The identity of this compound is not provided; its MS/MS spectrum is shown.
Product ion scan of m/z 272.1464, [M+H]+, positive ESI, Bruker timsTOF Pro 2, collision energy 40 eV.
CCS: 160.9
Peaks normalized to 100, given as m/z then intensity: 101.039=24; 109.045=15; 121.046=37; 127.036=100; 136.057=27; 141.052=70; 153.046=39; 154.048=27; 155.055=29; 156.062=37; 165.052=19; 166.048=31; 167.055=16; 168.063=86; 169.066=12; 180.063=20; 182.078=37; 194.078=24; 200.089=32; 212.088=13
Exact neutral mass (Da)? 271.1384
Precursor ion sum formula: C14H20F2NO2+
Product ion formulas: 168.063 C9H8F2N+; 141.052 C8H7F2+; 127.036 C7H5F2+
What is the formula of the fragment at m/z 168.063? C9H8F2N+
Single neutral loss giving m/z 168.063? C5H12O2
Assigned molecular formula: C14H19F2NO2
What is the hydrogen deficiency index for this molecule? 5
functional_groups: alcohol, tertiary amine, benzene ring, morpholine, aryl fluoride
Structure, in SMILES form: CCC(O)CN1CCOC(c2ccc(F)cc2F)C1
